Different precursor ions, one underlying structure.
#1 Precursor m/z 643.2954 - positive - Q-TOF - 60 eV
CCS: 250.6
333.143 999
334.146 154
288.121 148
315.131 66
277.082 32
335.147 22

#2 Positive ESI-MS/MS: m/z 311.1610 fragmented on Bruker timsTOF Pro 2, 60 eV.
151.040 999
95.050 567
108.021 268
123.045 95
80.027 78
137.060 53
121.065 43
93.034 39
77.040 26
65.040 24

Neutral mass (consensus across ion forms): 310.1531 from 643.2954 as [2M+Na]+, 310.1537 from 311.1610 as [M+H]+
What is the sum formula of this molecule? C15H22N2O5. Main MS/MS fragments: from the [2M+Na]+ precursor, 333.143 C15H22N2NaO5+, 315.131 C15H20N2NaO4+, 288.121 C14H19NNaO4+, 277.082 C13H13N2O5+. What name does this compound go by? 2-hydroxy-3-{[4-methoxy-2-(2-methylpropoxy)phenyl]formamido}propanamide. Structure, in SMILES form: COc1ccc(C(=O)NCC(O)C(N)=O)c(OCC(C)C)c1.
